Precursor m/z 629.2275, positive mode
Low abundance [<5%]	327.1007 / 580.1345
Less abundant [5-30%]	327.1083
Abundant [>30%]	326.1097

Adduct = [2M+Na]+
Formula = C13H16F3N3O2
Instrument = Bruker timsTOF Pro 2
Collision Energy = 40 eV
Ccs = 230.0
